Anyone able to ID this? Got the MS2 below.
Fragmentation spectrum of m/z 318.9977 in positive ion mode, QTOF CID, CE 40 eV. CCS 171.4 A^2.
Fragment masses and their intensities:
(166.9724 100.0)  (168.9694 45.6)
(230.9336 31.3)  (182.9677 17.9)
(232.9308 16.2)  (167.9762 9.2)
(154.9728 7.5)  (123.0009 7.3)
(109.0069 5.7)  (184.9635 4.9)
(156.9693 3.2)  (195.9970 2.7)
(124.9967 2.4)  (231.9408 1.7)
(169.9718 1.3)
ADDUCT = [M+H]+
PRECURSOR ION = C11H12ClN2O3S2+
FRAGMENTS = 230.9336 C8H4ClO2S2+, 166.9724 C8H4ClS+
FORMULA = C11H11ClN2O3S2
RDBE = 7
SMILES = Clc1ccc2sc(S(=O)(=O)NCCC(N)=O)cc2c1
